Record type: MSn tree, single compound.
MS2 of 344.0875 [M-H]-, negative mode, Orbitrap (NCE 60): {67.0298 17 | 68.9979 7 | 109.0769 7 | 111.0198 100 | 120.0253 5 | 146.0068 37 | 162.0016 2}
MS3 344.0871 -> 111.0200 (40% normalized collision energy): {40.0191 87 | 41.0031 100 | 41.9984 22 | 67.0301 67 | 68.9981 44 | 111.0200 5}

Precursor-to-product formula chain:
C17H15FN3O2S- -(C13H12FNS)-> C4H3N2O2-
formula: C17H16FN3O2S
smiles: N#Cc1ccc(F)c(CSc2nc(O)cc(=O)n2C2CCCC2)c1
